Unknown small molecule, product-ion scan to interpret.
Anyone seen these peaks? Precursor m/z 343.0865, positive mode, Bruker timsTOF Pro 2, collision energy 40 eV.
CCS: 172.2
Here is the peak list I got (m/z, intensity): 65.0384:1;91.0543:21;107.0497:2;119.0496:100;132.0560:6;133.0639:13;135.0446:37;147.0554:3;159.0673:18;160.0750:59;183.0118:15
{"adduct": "[M+H]+", "formula": "C16H14N4O3S", "smiles": "O=S(=O)(Nc1cccnc1-n1cccn1)c1ccc2c(c1)CCO2", "name": "N-[2-(1H-pyrazol-1-yl)pyridin-3-yl]-2,3-dihydro-1-benzofuran-5-sulfonamide"}
